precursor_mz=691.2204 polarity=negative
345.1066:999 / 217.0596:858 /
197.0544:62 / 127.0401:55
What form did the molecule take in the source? [2M-H]-. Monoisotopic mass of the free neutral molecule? 346.1140. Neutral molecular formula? C15H17F3N2O4. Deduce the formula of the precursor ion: C30H33F6N4O8-. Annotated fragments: 345.1066 C15H16F3N2O4-; 217.0596 C9H8F3N2O-; 127.0401 C6H7O3-. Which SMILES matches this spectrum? CC(C)(CC(=O)Nc1ccc(C(=O)NCC(F)(F)F)cc1)C(=O)O. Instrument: Bruker timsTOF Pro 2. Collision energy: 20/40/60 eV combined. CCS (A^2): 240.5.
